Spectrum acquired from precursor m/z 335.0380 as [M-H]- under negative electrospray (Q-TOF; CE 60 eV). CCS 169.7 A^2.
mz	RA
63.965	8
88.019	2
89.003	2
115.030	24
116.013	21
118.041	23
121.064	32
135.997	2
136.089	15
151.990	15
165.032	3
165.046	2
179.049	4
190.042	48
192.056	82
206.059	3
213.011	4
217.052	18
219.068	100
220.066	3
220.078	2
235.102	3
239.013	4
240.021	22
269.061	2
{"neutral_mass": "336.0448", "candidate_formulas": "C22H9ClN2 (-0.4 ppm), C19H12O4S (-1.1 ppm), C14H13ClN4O2S (+1.5 ppm), C16H10F2O6 (+2.2 ppm); 119 CHNOPSFCl formulas within 10 ppm", "formula": "C14H13ClN4O2S", "fragments": "136.089 C7H10N3-, 118.041 C6H4N3-", "rdbe": "10", "smiles": "CN(C)c1ncccc1NS(=O)(=O)c1ccc(C#N)cc1Cl"}
